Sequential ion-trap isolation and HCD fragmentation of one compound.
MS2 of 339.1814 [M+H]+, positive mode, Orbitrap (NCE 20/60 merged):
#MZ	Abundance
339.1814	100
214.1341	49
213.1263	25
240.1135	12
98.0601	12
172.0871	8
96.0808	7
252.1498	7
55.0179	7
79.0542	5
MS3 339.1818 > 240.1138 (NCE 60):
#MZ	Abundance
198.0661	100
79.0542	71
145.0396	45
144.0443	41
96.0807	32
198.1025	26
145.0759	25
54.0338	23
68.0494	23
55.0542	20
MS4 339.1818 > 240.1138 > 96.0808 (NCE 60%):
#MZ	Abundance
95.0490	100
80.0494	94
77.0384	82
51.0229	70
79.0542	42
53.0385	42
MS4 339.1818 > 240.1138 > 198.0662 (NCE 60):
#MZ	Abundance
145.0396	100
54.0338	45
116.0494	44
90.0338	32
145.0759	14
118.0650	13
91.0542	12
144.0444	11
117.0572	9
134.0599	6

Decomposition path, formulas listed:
C19H23N4O2+ -(C5H9NO)-> C14H14N3O+ -(C3H6)-> C11H8N3O+
Formula: C19H22N4O2
Smiles: O=C1CCCC(C(=O)Nc2ccc(-c3ncc4n3CCCC4)cc2)N1
